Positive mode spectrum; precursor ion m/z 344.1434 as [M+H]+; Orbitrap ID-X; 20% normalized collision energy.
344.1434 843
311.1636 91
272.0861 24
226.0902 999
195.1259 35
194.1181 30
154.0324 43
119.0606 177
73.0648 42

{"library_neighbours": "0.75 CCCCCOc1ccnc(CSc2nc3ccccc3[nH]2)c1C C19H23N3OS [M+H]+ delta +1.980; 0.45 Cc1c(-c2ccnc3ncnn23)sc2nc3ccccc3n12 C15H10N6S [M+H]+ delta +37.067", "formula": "C18H21N3O2S", "fragments": "226.0902 C11H16NO2S+, 195.1259 C11H17NO2+, 154.0324 C7H8NOS+, 119.0606 C7H7N2+, 73.0648 C4H9O+", "rdbe": "10", "smiles": "COCCCOc1ccnc(CSc2nc3ccccc3[nH]2)c1C"}
